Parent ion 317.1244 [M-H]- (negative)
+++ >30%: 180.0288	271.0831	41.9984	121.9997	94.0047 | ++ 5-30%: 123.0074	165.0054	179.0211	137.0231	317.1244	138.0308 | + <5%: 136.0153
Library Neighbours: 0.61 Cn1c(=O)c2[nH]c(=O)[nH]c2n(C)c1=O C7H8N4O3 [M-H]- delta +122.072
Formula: C15H18N4O4
Neutral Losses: C2H6O (ethanol) to 271.0831
Rdbe: 9
Groups: carbamate; benzene ring; pyrimidine
Smiles: CCOC(=O)N(C)c1c(N)n(Cc2ccccc2)c(=O)[nH]c1=O
Instrument: Orbitrap ID-X, MSn scans merged into one pseudo-MS2
Collision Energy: NCE 20/30/40/60 merged
